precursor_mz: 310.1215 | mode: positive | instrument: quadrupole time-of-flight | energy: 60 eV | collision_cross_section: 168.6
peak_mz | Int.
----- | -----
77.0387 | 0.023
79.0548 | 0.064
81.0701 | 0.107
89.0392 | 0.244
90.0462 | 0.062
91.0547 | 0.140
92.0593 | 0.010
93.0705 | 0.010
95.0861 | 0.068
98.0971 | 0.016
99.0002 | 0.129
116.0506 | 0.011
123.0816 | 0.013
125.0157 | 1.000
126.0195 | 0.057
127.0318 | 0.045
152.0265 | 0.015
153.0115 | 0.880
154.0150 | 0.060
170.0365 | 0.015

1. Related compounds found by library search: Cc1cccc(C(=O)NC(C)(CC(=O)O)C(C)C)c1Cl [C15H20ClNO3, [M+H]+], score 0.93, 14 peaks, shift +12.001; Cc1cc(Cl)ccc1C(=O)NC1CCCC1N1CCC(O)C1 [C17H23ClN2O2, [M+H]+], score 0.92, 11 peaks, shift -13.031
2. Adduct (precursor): [M+H]+
3. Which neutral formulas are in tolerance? C13H21ClFNO4 (-0.3 ppm), C16H20ClNO3 (+3.4 ppm), C14H17ClFN5 (-4.6 ppm), C11H21Cl2N5O (+6.2 ppm), C10H20F4NO3P (+8.2 ppm); 39 CHNOPSFCl formulas within 10 ppm
4. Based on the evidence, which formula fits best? C16H20ClNO3
5. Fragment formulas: 153.0115 C8H6ClO+; 127.0318 C7H8Cl+; 125.0157 C7H6Cl+; 95.0861 C7H11+; 91.0547 C7H7+; 89.0392 C7H5+; 81.0701 C6H9+; 79.0548 C6H7+
6. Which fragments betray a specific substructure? 125.0157 = chlorobenzyl, 77.0387 = phenyl
7. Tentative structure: Cc1ccc(C(=O)NC2(CC(=O)O)CCCCC2)c(Cl)c1
